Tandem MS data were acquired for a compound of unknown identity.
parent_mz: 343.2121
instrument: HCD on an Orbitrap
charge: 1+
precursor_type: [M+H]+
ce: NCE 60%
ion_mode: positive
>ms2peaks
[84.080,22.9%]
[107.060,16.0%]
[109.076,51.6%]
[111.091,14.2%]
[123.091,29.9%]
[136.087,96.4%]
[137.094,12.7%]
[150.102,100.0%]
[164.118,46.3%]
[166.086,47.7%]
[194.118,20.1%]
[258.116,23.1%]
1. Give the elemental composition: C19H26N4O2
2. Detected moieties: methoxy; aniline nitrogen; benzene ring; pyrimidine
3. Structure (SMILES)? COc1cc(OC)cc(N2CCCN(c3cc(C)nc(C)n3)CC2)c1
